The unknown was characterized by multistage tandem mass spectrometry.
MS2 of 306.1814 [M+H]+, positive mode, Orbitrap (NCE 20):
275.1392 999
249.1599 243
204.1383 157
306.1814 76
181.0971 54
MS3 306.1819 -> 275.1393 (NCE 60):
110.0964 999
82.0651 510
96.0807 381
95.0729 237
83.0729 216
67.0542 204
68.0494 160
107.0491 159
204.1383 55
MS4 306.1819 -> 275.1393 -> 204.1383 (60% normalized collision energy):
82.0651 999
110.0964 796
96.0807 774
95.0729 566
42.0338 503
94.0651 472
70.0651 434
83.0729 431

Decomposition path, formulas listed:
C16H24N3O3+ -(CH5N)-> C15H19N2O3+ -(C2HNO2)-> C13H18NO+
Question: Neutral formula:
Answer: C16H23N3O3
Question: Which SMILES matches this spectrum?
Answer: CNC(=O)NC(=O)CN1CCC(COc2ccccc2)CC1
